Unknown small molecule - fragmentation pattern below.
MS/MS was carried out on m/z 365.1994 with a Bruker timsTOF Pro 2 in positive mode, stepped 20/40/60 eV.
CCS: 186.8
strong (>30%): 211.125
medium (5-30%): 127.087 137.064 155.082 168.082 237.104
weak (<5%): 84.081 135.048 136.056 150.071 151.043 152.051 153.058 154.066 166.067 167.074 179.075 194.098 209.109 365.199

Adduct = [M+H]+
Formula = C18H25FN4O3
Smiles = COc1cc(N2CCN(C(=O)NC3C(=O)NCCC3C)CC2)ccc1F
